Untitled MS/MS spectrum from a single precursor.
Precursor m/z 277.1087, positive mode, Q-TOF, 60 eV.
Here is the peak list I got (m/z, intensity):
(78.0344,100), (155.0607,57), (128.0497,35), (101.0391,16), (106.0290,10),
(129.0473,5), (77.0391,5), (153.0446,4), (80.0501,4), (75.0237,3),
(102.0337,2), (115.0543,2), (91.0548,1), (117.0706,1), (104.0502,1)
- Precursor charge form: [M+H]+
- Propose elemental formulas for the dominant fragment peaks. 155.0607 C10H7N2+, 153.0446 C10H5N2+, 106.0290 C6H4NO+, 80.0501 C5H6N+, 78.0344 C5H4N+
- Neutral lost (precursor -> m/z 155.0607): C6H6N2O
- Chemical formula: C16H12N4O
- Best-matching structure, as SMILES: O=C(Nc1ccc(-c2ccccn2)cn1)c1cccnc1
- What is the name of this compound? N-{[2,3'-bipyridin]-6'-yl}pyridine-3-carboxamide
